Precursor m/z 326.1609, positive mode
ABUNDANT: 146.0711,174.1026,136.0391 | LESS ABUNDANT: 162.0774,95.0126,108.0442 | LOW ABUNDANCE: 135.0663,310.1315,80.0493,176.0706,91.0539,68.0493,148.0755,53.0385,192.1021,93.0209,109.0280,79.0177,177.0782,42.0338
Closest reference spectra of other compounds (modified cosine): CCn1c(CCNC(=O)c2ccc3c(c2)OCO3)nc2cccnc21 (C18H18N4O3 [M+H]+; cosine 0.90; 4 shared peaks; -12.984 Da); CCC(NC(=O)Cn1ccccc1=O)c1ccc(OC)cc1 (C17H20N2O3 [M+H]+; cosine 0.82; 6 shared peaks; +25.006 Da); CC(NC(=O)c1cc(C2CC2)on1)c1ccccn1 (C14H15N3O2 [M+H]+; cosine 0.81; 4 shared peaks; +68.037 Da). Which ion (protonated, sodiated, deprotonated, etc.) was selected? [M+H]+. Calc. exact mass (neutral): 325.1539. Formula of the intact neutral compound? C17H19N5O2. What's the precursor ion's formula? C17H20N5O2+. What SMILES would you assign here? CCn1c(CCNC(=O)c2ccc(OC)nc2)nc2cccnc21. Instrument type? Orbitrap ID-X. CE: NCE 60%.
